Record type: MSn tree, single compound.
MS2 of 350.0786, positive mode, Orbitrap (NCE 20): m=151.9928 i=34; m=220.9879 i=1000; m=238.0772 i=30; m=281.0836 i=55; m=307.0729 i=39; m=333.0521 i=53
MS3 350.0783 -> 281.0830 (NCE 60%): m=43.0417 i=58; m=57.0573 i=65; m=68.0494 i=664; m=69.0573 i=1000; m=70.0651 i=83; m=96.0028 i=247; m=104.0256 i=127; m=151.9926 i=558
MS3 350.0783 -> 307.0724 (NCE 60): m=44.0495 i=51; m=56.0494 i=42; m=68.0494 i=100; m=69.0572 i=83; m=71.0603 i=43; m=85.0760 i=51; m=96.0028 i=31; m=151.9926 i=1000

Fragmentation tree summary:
C13H15F3N3O3S+ -(CF3)-> C12H15N3O3S+
C13H15F3N3O3S+ -(CHNO)-> C12H14F3N2O2S+
Precursor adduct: [M+H]+. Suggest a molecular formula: C13H14F3N3O3S. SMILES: NC(=O)NC1CCN(C(=O)c2ccccc2[S+]([O-])C(F)(F)F)C1.
